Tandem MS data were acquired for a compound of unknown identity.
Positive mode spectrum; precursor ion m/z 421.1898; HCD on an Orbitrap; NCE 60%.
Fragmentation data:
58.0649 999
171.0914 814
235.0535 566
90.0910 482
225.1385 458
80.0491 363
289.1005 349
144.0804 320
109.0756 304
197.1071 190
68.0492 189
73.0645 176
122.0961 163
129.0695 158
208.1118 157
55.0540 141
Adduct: [M+H]+
Formula: C20H28N4O4S
Name: 1-(3-METHOXYPROPYL)-3-[1-(4-METHYL-1,1-DIOXIDO-5-PHENYL-3-ISOTHIAZOLYL)-4-PIPERIDINYL]UREA
Smiles: COCCCNC(=O)NC1CCN(C2=NS(=O)(=O)C(c3ccccc3)=C2C)CC1
